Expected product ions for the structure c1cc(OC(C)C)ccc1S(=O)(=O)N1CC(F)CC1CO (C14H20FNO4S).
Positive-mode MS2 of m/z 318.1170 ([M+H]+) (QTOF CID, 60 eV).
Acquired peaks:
MAJOR (above 30% of base peak): 109.0285 / 93.0338 [C6H5O+] / 65.0390 [C5H5+]. MODERATE (5-30%): 121.0398 / 102.0716 [C5H9FN+] / 82.0654 [C5H8N+] / 81.0337 [C5H5O+] / 80.0497 [C5H6N+]. MINOR (below 5%): 88.0563 [C4H7FN+] / 67.0416 [C4H5N+].
